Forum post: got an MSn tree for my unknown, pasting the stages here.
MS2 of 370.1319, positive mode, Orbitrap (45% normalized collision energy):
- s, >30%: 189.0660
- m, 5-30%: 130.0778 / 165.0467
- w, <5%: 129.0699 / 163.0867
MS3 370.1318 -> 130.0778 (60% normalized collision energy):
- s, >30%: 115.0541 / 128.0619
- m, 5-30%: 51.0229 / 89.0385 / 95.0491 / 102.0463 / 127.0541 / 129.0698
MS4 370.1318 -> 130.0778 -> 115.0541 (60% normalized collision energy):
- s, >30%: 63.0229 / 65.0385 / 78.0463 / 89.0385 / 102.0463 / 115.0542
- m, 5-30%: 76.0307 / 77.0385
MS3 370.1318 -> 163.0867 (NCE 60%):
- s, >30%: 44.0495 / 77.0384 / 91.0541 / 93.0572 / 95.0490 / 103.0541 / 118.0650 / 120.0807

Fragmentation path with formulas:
C20H21ClN3O2+ -(C10H11ClN3O2)-> C10H10+ -(CH3)-> C9H7+
C20H21ClN3O2+ -(C11H10ClNO)-> C9H11N2O+
Question: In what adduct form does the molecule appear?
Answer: [M+H]+
Question: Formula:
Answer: C20H20ClN3O2
Question: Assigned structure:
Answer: O=C1NCCN1c1ccc(C(=O)N2CCCC2c2cccc(Cl)c2)cc1
